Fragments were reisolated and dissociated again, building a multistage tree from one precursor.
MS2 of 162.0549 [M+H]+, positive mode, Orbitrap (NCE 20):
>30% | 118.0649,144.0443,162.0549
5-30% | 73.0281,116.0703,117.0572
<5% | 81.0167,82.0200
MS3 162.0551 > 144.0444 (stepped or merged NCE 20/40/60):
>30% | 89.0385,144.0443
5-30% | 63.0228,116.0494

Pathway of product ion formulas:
C9H8NO2+ -(H2O)-> C9H6NO+
1. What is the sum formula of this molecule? C9H7NO2
2. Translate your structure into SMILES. O=C(O)c1ccn2ccccc12
3. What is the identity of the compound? Indolizine-1-carboxylic acid
